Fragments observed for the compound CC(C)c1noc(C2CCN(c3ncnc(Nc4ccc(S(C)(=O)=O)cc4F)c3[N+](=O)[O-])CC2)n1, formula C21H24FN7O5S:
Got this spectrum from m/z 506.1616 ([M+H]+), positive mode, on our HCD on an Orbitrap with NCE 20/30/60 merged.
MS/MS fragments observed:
strong (>30%): 506.161 374.084 360.093 281.108 280.100 275.037 262.109 206.042 82.065
medium (5-30%): 472.156 347.097 346.089 309.082 194.128 80.049 69.008
